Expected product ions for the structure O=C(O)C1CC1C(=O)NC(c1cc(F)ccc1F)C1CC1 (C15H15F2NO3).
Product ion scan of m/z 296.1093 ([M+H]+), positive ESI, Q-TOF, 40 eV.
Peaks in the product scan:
**Weak, 0-5%** 124.040 [C6H6NO2+] / 139.035 [C8H5F2+]
**Medium, 5-30%** 113.024 [C5H5O3+] / 147.061 [C10H8F+] / 152.044 [C9H6F2+] / 165.052 [C10H7F2+]
**Strong, 30-100%** 127.036 [C7H5F2+] / 167.067 [C10H9F2+]
Collision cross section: 167.9
